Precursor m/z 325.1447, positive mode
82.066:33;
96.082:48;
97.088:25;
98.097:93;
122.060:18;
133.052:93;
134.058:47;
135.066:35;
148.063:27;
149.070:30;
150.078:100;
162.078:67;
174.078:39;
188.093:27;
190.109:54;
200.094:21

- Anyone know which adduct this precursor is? [M+H]+
- Possible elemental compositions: C11H14F2N10 (+1.0 ppm), C13H20N6O2S (+1.8 ppm), C12H21F5O4 (+4.4 ppm), C10H22Cl2N8 (+9.2 ppm); 46 CHNOPSFCl formulas within 10 ppm
- Which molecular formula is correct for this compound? C13H20N6O2S
- Structure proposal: Cn1ncc2c(NCC3CCN(S(C)(=O)=O)CC3)ncnc21
- Which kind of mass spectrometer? Bruker timsTOF Pro 2
- Energy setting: 60 eV
- Collision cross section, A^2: 169.5
